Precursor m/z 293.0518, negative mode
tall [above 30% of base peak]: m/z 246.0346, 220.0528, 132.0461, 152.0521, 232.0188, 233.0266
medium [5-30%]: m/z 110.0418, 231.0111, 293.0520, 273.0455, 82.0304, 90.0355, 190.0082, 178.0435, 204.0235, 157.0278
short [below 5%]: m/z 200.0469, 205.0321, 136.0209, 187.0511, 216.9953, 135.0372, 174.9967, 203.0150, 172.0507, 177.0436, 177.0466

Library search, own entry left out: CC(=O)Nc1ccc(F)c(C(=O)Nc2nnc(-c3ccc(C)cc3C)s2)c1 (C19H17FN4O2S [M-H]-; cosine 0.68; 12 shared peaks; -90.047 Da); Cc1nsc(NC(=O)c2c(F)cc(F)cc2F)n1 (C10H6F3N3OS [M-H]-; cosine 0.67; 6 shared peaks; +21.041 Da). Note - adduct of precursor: [M-H]-. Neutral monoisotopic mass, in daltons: 294.0587. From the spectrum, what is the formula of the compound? C12H11FN4O2S. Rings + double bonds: 9. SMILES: n1nc(NC(=O)c2cc(NC(C)=O)ccc2F)sc1C. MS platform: Bruker timsTOF Pro 2. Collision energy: stepped 20/40/60 eV. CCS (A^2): 169.8.
